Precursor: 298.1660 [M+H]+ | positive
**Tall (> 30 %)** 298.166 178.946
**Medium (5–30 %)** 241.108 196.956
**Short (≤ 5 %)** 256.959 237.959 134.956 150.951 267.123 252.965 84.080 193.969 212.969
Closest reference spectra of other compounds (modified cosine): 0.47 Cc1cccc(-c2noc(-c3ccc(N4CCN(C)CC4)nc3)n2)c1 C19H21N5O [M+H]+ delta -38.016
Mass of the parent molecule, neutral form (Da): 297.1590
Give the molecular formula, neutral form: C16H19N5O
Elemental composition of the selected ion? C16H20N5O+
Which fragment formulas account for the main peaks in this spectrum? 241.108 C13H13N4O+
Which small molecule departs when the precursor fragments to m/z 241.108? C3H7N
Sum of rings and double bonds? 10
Based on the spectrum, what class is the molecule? Organonitrogen compounds / Amines
Give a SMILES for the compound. CN1CCN(c2cc3c(nn2)Oc2ccccc2N3C)CC1
What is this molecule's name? Pipofezine
Instrument: Orbitrap ID-X
CE: 20% (normalized)
